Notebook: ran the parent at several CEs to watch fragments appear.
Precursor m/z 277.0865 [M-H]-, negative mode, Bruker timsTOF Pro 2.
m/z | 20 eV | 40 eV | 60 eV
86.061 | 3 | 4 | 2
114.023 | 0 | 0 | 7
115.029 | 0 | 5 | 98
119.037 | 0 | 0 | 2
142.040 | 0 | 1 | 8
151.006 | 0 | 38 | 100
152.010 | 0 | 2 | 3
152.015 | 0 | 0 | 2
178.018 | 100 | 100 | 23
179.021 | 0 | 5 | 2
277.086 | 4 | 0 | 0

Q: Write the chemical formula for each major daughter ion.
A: 178.018 C8H5ClN3-
Q: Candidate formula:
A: C13H15ClN4O
Q: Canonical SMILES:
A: n1cc(NCCC(=O)N(C)C)nc2ccc(Cl)cc12
